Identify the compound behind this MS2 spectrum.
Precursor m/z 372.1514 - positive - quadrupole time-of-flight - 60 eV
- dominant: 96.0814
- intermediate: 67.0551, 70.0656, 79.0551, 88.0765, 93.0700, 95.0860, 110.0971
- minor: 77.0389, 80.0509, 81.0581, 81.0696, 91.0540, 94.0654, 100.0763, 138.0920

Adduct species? [M+H]+
Formula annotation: C17H26ClN3O2S
Q: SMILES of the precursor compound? s1cc(C)c(NC(=O)N2CCC(CC)(N3CCOCC3)CC2)c1Cl
